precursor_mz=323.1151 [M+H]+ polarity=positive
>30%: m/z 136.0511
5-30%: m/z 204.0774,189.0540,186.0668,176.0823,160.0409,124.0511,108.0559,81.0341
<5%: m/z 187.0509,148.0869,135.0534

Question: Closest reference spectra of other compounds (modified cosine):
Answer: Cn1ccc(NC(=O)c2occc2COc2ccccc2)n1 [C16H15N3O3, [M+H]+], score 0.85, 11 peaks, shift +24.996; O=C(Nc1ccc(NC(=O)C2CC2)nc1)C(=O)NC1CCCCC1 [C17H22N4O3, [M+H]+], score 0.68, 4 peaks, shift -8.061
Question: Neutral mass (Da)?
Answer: 322.1066
Question: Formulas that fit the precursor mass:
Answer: C17H14N4O3 (+3.8 ppm), C15H11FN8 (-3.9 ppm), C12H22F4OS2 (+9.3 ppm); 60 CHNOPSFCl formulas within 10 ppm
Question: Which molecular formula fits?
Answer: C17H14N4O3
Question: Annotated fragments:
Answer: 204.0774 C10H10N3O2+; 124.0511 C5H6N3O+; 108.0559 C5H6N3+
Question: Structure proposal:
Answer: Cn1ccc(NC(=O)c2occc2COc2cccc(C#N)c2)n1
Question: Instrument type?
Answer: Bruker timsTOF Pro 2
Question: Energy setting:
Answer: 40 eV
Question: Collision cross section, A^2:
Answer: 168.8
